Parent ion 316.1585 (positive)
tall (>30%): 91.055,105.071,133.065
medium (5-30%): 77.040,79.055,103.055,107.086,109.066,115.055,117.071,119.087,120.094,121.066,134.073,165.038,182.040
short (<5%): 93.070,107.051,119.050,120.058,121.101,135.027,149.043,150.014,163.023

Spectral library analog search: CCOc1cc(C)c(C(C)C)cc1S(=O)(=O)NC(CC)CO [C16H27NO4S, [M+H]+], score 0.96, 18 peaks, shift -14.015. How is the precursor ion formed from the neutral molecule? [M+H]+. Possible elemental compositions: C15H25NO4S (+2.5 ppm), C8H20ClF2N9 (+4.4 ppm), C16H26FNS2 (+6.8 ppm); 31 CHNOPSFCl formulas within 10 ppm. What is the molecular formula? C15H25NO4S. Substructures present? alcohol, sulfonamide, benzene ring. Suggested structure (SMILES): c1(C(C)C)cc(S(=O)(=O)NCC(C)O)c(OCC)cc1C. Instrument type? Bruker timsTOF Pro 2. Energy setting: 60 eV. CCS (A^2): 176.8.
